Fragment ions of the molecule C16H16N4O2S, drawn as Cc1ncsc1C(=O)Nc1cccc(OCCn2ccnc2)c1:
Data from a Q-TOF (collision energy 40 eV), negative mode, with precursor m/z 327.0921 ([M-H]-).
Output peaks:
70.996 <100%>
98.006 <58%>
134.026 <21%>
Ion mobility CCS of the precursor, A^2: 179.5
